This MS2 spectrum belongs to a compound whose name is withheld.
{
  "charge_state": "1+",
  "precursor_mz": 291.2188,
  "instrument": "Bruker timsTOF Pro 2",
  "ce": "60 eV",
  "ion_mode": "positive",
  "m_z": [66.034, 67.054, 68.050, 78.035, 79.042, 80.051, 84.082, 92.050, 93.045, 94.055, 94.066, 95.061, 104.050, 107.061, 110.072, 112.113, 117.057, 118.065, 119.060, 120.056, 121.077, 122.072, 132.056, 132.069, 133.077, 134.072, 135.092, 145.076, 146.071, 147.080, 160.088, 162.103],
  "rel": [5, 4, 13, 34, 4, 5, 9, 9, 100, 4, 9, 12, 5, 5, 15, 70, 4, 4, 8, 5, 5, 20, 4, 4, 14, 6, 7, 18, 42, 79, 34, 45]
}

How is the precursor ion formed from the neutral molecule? [M+H]+. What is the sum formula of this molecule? C16H26N4O. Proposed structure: Cc1ccnc(N2CCC(OCCN3CCCCC3)C2)n1. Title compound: 4-methyl-2-{3-[2-(piperidin-1-yl)ethoxy]pyrrolidin-1-yl}pyrimidine.
